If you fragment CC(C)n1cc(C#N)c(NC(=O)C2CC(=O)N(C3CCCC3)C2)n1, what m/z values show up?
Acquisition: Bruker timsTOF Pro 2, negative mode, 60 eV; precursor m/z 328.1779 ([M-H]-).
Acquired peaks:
TALL (> 30 %): [107.0365	133.0154]
MEDIUM (5–30 %): [90.0101	106.0291]
SHORT (≤ 5 %): [133.0515]
Collision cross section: 192.3
